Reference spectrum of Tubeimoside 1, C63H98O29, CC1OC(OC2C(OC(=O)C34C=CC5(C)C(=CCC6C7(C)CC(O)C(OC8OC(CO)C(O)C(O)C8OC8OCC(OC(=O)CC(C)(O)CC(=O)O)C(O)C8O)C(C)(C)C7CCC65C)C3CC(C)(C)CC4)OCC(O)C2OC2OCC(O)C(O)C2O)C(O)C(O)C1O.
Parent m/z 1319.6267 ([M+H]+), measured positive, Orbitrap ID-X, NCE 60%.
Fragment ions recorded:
**>30%** 69.033, 83.049, 97.028, 99.044, 111.044, 127.039
**5-30%** 85.028, 103.038
